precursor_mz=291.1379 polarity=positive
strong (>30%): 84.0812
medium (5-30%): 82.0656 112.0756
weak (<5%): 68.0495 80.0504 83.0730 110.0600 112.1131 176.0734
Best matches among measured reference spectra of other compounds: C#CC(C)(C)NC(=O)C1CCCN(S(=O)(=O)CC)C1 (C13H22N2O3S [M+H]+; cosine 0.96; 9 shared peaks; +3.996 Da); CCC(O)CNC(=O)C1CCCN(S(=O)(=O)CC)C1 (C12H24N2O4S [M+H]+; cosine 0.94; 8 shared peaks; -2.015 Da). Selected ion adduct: [M+H]+. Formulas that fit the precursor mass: C12H22N2O4S (+2.1 ppm), C17H19FO3 (-4.1 ppm), C10H19FN6OS (-6.5 ppm), C13H23O5P (+8.0 ppm), C8H15F5N6 (+9.6 ppm); 28 CHNOPSFCl formulas within 10 ppm. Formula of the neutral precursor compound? C12H22N2O4S. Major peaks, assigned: 112.0756 C6H10NO+, 84.0812 C5H10N+, 83.0730 C5H9N+, 82.0656 C5H8N+. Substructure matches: amide; alcohol; sulfonamide; piperidine. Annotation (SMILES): CCS(=O)(=O)N1CCCC(C(=O)NC2CC(O)C2)C1. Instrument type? Bruker timsTOF Pro 2. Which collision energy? 60 eV. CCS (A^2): 164.8.
